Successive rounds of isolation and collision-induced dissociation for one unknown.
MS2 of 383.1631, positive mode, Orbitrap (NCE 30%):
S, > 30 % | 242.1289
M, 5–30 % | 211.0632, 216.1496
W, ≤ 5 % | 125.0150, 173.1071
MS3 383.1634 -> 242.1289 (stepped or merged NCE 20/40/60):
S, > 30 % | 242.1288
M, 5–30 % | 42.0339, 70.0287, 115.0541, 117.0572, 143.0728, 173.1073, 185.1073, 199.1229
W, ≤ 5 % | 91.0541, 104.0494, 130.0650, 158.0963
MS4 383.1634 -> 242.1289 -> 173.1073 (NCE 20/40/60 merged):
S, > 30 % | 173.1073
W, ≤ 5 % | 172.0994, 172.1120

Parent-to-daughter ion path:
C21H24ClN4O+ -(C7H8ClN)-> C14H16N3O+ -(C3H3NO)-> C11H13N2+
1. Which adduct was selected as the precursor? [M+H]+
2. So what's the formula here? C21H23ClN4O
3. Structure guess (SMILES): Cc1nn(CCNC(=O)NCc2ccc(Cl)cc2)c(C)c1-c1ccccc1
